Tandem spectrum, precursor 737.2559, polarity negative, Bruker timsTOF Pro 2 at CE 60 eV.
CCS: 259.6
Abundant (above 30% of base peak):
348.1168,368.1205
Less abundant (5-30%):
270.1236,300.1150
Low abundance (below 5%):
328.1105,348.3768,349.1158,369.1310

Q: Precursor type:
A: [2M-H]-
Q: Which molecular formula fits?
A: C17H18F3N3O3
Q: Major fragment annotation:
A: 348.1168 C17H16F2N3O3-, 328.1105 C17H15FN3O3-
Q: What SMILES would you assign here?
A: O=C(c1ccc2c(c1)[nH]c(=O)n2CC(F)(F)F)N1C2CCC1CC(O)C2
